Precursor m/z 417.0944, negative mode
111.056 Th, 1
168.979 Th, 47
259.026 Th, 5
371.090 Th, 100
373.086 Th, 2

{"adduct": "[M+HCOO]-", "candidate_formulas": "C16H16ClF3N4O (-0.7 ppm), C18H19ClF2O4 (+5.9 ppm), C14H24Cl2FN2O2P (+6.9 ppm); 151 CHNOPSFCl formulas within 10 ppm", "formula": "C16H16ClF3N4O", "fragments": "371.090 C16H15ClF3N4O-; 168.979 C4HClF3N2-", "neutral_losses": "CH2O2 (formic acid from the adduct) to 371.090", "groups": "amide; secondary amine; benzene ring; pyrrolidine; pyrazole; trifluoromethyl; aryl chloride", "smiles": "O=C(NC1CCNC1)c1ccc(Cn2cc(Cl)c(C(F)(F)F)n2)cc1", "instrument": "Bruker timsTOF Pro 2", "collision_energy": "20/40/60 eV combined", "ccs": "197.6"}
